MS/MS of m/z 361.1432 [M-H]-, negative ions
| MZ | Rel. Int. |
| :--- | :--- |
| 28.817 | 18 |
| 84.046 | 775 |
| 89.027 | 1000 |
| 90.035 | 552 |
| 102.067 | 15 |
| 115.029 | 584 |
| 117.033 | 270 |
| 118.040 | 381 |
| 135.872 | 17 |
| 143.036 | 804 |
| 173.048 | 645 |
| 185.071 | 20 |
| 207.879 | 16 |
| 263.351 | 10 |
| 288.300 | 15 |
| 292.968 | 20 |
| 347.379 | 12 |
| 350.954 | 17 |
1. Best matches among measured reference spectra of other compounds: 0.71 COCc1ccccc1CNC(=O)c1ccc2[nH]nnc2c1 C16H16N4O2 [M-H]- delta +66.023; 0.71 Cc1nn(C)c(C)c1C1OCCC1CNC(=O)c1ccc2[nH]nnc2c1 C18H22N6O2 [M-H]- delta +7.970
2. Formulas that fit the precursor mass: C11H23ClN10S (-3.2 ppm), C19H18N6O2 (+3.7 ppm), C16H19F5N4 (-6.9 ppm); 90 CHNOPSFCl formulas within 10 ppm
3. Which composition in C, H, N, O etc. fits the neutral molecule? C19H18N6O2
4. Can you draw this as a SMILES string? N#CCc1ccc(NC(=O)CCCNC(=O)c2ccc3[nH]nnc3c2)cc1
5. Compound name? 4-[(1H-1,2,3-benzotriazol-5-yl)formamido]-N-[4-(cyanomethyl)phenyl]butanamide
6. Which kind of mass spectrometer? Bruker timsTOF Pro 2
7. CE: 60 eV
8. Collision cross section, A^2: 199.2
